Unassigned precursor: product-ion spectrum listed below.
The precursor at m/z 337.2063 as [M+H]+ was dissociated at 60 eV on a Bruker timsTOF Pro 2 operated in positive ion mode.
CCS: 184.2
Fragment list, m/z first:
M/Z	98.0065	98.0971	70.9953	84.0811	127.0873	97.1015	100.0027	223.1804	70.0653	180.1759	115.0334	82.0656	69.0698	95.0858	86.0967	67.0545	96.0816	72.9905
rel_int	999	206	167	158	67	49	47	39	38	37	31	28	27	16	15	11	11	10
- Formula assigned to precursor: C17H29N4OS+
- Assign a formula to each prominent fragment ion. 98.0971 C6H12N+, 98.0065 C4H4NS+, 84.0811 C5H10N+
- Loss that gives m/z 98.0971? C11H17N3OS
- Anyone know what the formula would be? C17H28N4OS
- Molecular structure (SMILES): O=C(NCc1cscn1)NC1CCN(CC2CCCCC2)CC1
